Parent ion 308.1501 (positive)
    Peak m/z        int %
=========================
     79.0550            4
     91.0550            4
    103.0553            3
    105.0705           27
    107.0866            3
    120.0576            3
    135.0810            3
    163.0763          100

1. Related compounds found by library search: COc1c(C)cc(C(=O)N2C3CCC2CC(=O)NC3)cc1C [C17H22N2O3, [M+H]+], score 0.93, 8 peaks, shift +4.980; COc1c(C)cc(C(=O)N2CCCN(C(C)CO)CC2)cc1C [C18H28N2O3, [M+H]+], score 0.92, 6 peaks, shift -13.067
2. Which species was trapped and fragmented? [M+H]+
3. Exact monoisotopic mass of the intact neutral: 307.1420
4. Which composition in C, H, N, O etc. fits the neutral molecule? C16H21NO5
5. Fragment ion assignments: 163.0763 C10H11O2+; 105.0705 C8H9+; 91.0550 C7H7+
6. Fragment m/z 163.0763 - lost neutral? C6H11NO3
7. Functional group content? carboxylic acid; amide; methoxy; benzene ring; morpholine
8. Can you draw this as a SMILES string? COc1c(C)cc(C(=O)N2CCOCC2CC(=O)O)cc1C
9. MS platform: Bruker timsTOF Pro 2
10. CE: 40 eV
11. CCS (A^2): 237.1
